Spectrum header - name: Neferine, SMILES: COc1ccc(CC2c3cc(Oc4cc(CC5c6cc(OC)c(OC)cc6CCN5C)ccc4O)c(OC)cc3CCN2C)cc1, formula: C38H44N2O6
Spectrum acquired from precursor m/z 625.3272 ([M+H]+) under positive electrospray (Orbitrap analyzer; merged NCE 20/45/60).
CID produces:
s (> 30 %): 206.118 [C12H16NO2+]
m (5–30 %): 121.065 [C8H9O+], 135.080 [C9H11O+], 174.092 [C11H12NO+], 176.107 [C11H14NO+], 189.091 [C12H13O2+], 190.086 [C11H12NO2+], 191.094 [C11H13NO2+], 251.107 [C17H15O2+], 266.130 [C18H18O2+]
w (≤ 5 %): 145.089 [C10H11N+], 158.072 [C11H10O+], 162.091 [C10H12NO+], 174.068 [C11H10O2+], 175.099 [C11H13NO+], 239.107 [C16H15O2+]
